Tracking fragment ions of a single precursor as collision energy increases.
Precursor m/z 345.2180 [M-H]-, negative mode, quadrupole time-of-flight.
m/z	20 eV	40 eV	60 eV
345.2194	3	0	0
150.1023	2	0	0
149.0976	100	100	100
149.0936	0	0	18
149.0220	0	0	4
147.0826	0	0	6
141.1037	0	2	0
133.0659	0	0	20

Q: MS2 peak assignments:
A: 149.0976 C10H13O-; 133.0659 C9H9O-
Q: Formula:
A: C20H30N2O3
Q: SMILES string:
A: Cc1ccc(C(C)C)c(OC(C)C(=O)N2CCC(C)CC2C(N)=O)c1
Q: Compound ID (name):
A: 4-methyl-1-{2-[5-methyl-2-(propan-2-yl)phenoxy]propanoyl}piperidine-2-carboxamide
